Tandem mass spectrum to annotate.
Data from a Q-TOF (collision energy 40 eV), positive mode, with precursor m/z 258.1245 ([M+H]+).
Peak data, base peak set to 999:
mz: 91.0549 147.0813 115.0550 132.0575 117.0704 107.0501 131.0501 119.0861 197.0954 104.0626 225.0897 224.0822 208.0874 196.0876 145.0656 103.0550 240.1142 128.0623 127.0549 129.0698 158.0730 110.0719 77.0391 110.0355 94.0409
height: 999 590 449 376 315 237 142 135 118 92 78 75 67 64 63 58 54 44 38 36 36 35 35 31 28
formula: C14H15N3O2
smiles: COc1cccc(C2(C(=O)Nc3cc[nH]n3)CC2)c1
